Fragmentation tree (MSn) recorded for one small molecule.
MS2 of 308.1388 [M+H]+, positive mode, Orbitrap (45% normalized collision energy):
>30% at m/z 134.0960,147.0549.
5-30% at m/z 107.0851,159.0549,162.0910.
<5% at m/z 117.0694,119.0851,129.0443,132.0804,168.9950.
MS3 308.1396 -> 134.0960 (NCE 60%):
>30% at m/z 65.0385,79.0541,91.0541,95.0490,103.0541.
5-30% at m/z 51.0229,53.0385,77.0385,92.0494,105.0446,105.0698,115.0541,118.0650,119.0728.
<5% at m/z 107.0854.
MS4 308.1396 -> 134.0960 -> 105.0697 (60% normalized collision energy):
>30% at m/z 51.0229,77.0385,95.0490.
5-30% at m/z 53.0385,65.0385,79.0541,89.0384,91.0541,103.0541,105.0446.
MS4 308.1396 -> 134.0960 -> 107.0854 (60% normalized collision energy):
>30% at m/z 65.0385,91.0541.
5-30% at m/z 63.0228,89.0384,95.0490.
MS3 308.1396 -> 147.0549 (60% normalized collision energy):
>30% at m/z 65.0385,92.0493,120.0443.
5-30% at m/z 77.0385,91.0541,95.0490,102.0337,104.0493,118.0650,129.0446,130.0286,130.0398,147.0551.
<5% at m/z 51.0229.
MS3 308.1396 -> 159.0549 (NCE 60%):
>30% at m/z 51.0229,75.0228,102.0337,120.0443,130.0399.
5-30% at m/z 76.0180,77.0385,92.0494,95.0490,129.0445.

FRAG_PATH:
C18H18N3O2+ -(C9H6N2O2)-> C9H12N+ -(CH3N)-> C8H9+
C18H18N3O2+ -(C9H6N2O2)-> C9H12N+ -(CHN)-> C8H11+
C18H18N3O2+ -(C10H11NO)-> C8H7N2O+
C18H18N3O2+ -(C9H11NO)-> C9H7N2O+
FORMULA	C18H17N3O2
SMILES	Cc1ccc(C)c(NC(=O)Cn2cnc3ccccc3c2=O)c1
